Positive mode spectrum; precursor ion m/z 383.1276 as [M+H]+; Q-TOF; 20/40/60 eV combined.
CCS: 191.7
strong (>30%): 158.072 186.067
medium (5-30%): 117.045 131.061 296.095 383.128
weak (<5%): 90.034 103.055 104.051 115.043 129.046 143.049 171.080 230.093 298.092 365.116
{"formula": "C20H19ClN4O2", "smiles": "Cn1cnc(-c2ccc(C(=O)N3CCOC(c4ccccc4Cl)C3)cc2)n1"}
